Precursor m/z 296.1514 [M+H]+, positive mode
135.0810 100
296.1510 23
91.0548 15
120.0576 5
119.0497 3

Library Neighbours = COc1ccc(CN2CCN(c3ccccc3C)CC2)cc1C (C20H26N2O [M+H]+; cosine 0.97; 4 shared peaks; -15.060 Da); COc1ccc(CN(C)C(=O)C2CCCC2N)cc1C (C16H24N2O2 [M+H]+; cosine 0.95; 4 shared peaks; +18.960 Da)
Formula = C16H17N5O
Diagnostic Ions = 91.0548 = benzyl/tropylium
Groups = methoxy; benzene ring; pyridine; pyrimidine
Smiles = COc1ccc(CNc2ncnc3nc(N)ccc23)cc1C
Name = N4-[(4-methoxy-3-methylphenyl)methyl]pyrido[2,3-d]pyrimidine-4,7-diamine
Instrument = Bruker timsTOF Pro 2
Collision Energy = 20/40/60 eV combined
Ccs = 174.7
